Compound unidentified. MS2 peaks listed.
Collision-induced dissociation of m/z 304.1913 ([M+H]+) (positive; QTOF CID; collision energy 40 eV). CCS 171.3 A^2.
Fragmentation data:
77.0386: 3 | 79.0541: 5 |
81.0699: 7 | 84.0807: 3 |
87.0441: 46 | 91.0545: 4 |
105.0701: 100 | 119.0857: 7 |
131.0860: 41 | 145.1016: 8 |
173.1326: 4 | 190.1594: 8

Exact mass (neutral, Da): 303.1834. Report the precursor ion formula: C18H26NO3+. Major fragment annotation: 190.1594 C13H20N+; 145.1016 C11H13+; 131.0860 C10H11+; 105.0701 C8H9+; 87.0441 C4H7O2+. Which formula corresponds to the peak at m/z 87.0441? C4H7O2+. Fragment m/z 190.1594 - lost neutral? C5H6O3. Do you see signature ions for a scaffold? 91.0545 = benzyl/tropylium, 77.0386 = phenyl. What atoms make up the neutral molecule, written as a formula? C18H25NO3. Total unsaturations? 7. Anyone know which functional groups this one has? amide, benzene ring. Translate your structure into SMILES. O1CCOC(C(=O)N2CCCCCC2c2cccc(C)c2)C1.
